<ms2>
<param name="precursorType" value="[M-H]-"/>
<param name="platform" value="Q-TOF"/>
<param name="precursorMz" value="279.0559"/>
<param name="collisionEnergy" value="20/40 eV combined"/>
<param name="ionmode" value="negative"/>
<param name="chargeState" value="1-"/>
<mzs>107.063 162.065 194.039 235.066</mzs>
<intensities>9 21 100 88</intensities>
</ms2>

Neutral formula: C11H12N4O3S
Count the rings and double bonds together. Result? 8
functional_groups: carboxylic acid, amide, pyrazole, thiazole
Proposed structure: Cc1cc(C(=O)NCc2nc(C(=O)O)cs2)n(C)n1
